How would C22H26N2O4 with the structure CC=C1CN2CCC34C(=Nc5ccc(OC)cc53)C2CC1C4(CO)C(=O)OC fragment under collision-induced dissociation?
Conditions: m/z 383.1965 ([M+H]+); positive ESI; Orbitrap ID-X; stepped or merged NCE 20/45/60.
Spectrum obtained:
383.1967:100 / 224.0710:21 / 196.0757:10 / 321.1608:5 /
250.1227:5 / 198.0917:3 / 264.1377:3 / 210.0917:3 /
236.1071:3 / 248.1069:3 / 276.1388:3 / 262.1226:3 /
293.1290:2 / 235.0987:2 / 186.0917:2 / 278.1175:2 /
174.0915:2 / 250.0865:2 / 197.0833:2 / 222.0918:2
